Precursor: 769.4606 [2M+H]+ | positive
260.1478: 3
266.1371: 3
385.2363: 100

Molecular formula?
C20H28N6O2
MS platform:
Bruker timsTOF Pro 2
Energy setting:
20 eV
Collision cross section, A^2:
272.2
